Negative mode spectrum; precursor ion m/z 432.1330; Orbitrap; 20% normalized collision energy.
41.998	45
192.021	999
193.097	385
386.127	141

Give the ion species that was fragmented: [M+HCOO]-
Uncharged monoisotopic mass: 387.1350
Formulas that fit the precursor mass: C20H22ClN3O3 (-0.4 ppm), C10H19F6N5O4 (+1.7 ppm), C13H28Cl2N5O2P (-2.5 ppm), C17H29Cl2F2NS (-4.6 ppm); 54 CHNOPSFCl formulas within 5 ppm
What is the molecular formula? C20H22ClN3O3
Annotate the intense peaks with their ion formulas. 386.127 C20H21ClN3O3-; 41.998 CNO-
Report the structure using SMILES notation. O=C(NC1CC(=O)N(c2ccc(Cl)cc2)C1)N(CCO)Cc1ccccc1
